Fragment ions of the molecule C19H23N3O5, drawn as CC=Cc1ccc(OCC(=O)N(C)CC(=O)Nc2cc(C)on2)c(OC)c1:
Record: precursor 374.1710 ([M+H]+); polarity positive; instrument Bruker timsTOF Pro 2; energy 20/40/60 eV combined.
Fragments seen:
S above 30% of base peak: 107.0497 / 162.0666 / 163.0755 / 276.1209 | M 5-30%: 79.0548 / 112.0409 / 115.0551 / 177.0926
Collision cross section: 196.1
